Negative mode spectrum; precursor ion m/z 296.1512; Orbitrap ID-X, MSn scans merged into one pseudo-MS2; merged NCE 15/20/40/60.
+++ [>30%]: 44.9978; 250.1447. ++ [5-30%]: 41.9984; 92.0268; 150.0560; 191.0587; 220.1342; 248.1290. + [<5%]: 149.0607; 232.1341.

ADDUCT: [M+HCOO]-
NEUTRAL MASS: 251.1521
FORMULA: C14H21NO3
FRAGMENTS: 250.1447 C14H20NO3-, 220.1342 C13H18NO2-, 191.0587 C10H9NO3-, 150.0560 C8H8NO2-, 41.9984 CNO-
NEUTRAL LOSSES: CH2O2 (formic acid from the adduct) to 250.1447
GROUPS: amide; alcohol; methoxy; benzene ring
SMILES: COc1cccc(C(=O)NC(CO)CC(C)C)c1
